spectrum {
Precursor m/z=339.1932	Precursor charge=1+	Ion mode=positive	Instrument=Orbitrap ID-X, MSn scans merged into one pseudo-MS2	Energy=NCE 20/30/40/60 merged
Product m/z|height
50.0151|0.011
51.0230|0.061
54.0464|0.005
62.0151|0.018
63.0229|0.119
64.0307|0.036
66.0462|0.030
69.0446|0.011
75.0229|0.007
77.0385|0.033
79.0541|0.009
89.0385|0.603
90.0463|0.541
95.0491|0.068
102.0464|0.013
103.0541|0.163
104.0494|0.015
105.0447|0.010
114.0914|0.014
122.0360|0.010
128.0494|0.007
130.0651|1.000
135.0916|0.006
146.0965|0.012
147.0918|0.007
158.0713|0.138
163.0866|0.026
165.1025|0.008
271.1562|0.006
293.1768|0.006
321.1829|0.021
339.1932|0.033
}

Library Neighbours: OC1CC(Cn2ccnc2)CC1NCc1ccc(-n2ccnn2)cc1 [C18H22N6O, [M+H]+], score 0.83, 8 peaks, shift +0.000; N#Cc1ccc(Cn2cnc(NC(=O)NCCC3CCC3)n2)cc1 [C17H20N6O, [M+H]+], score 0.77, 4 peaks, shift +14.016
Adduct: [M+H]+
Neutral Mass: 338.1855
Formula: C18H22N6O
Precursor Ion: C18H23N6O+
Smiles: OC1CC(Cn2cccn2)CC1NCc1ccc(-n2ccnn2)cc1
